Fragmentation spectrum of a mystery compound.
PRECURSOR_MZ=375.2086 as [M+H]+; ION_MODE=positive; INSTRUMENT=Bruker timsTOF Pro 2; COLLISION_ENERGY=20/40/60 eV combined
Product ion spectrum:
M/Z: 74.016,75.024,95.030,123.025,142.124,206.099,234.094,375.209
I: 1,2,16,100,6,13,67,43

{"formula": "C21H27FN2O3", "groups": "amide; benzene ring; piperidine; morpholine; aryl fluoride", "smiles": "C1CCCC2C1OCCN2C(=O)C1CCCN(C(=O)c2ccc(F)cc2)C1", "name": "4-[1-(4-fluorobenzoyl)piperidine-3-carbonyl]-octahydro-2H-1,4-benzoxazine"}
